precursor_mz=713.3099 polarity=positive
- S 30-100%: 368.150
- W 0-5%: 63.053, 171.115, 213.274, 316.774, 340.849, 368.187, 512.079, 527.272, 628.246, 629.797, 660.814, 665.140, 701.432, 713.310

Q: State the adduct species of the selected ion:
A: [2M+Na]+
Q: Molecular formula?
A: C17H20FN5O2
Q: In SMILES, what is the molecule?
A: c1(C)c(NC(=O)NCCC2CNC(=O)C2)cnn1-c1ccc(F)cc1
Q: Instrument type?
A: Bruker timsTOF Pro 2
Q: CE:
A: 20 eV
Q: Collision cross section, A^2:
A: 266.9
